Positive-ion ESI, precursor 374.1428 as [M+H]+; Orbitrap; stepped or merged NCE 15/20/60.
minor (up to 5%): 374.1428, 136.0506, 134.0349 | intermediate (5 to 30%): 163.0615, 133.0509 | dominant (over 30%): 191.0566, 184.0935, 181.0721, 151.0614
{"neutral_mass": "373.1350", "formula": "C18H17F2N5O2", "rdbe": "12", "groups": "amide; benzene ring; pyrrolidine; pyrazole; pyrimidine; aryl fluoride", "smiles": "Cn1ncc2c(=O)n(CC(=O)N3CCC(c4c(F)cccc4F)C3)cnc21"}
